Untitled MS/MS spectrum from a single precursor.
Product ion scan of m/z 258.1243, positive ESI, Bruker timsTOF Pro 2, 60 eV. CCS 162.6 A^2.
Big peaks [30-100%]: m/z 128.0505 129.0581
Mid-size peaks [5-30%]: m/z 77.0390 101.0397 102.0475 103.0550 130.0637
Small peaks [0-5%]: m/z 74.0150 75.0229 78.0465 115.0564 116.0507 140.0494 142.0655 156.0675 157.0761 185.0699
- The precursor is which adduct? [M+H]+
- Formula: C14H15N3O2
- Substructures: amide, benzene ring, pyridine
- What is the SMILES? C(NC(=O)c1cncc2ccccc12)C(=O)N(C)C
- Putative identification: 2-[(isoquinolin-4-yl)formamido]-N,N-dimethylacetamide
